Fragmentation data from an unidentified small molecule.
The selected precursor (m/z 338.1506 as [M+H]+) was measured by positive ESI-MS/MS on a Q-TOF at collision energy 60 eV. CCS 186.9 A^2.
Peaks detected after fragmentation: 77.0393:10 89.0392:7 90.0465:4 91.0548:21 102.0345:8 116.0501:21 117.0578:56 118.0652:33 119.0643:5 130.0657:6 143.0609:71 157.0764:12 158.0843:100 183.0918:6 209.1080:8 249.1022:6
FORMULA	C19H19N3O3
SMILES	CNC(=O)COc1ccc(OCc2nc(C)c3ccccc3n2)cc1
